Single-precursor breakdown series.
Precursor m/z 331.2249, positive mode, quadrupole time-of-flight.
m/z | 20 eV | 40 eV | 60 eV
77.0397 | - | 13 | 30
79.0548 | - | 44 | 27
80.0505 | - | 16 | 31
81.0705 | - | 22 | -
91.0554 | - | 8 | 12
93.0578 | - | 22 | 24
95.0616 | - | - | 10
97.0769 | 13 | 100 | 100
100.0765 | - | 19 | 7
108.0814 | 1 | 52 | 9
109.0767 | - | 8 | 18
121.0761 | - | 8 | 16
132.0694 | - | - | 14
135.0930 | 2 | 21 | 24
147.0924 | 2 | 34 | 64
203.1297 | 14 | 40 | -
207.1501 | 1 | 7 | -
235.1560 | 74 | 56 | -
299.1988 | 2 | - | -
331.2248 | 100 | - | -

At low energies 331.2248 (C17H27N6O+) dominates the spectrum; 97.0769 (C5H9N2+) does so at high energies.
Q: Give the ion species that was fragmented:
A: [M+H]+
Q: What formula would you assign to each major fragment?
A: 235.1560 C12H19N4O+, 203.1297 C11H15N4+, 147.0924 C9H11N2+, 135.0930 C8H11N2+, 132.0694 C8H8N2+, 121.0761 C7H9N2+, 109.0767 C6H9N2+, 108.0814 C7H10N+
Q: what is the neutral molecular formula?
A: C17H26N6O
Q: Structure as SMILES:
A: COC1CC(c2nc(C)c(C)[nH]2)N(Cc2cn(CC3CC3)nn2)C1
